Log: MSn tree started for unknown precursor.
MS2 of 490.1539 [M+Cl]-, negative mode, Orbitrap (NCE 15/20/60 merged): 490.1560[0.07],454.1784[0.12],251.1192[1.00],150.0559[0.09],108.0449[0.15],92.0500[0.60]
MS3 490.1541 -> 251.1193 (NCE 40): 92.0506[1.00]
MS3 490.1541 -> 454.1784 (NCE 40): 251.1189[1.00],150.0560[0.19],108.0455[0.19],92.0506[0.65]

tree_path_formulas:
C27H25ClN3O4- -(C11H10ClNO3)-> C16H15N2O-
C27H25ClN3O4- -(ClH)-> C27H24N3O4-
formula: C27H25N3O4
smiles: CC(=O)N1CC(C(=O)N2c3ccccc3CCC2C(=O)Nc2ccccc2)Oc2ccccc21
name: 1-(4-acetyl-3,4-dihydro-2H-1,4-benzoxazine-2-carbonyl)-N-phenyl-1,2,3,4-tetrahydroquinoline-2-carboxamide
